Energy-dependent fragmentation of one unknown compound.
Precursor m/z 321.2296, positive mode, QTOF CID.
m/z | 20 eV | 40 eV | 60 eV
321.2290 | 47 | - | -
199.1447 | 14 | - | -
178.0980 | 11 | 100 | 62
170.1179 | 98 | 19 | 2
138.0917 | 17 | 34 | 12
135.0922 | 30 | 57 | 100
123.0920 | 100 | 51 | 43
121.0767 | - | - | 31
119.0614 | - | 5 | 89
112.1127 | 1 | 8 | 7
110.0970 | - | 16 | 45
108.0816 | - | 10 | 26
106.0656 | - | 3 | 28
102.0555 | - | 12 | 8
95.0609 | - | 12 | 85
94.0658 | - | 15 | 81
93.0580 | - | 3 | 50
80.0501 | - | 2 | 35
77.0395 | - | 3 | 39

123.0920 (C7H11N2+) dominates at low energy and 135.0922 (C8H11N2+) at high energy.
{"adduct": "[M+H]+", "fragments": "199.1447 C10H19N2O2+; 178.0980 C9H12N3O+; 170.1179 C9H16NO2+; 138.0917 C8H12NO+; 135.0922 C8H11N2+; 123.0920 C7H11N2+; 121.0767 C7H9N2+; 119.0614 C7H7N2+", "formula": "C17H28N4O2", "smiles": "COCC1CCCCN(C(=O)NCc2c(C3CC3)cnn2C)C1"}
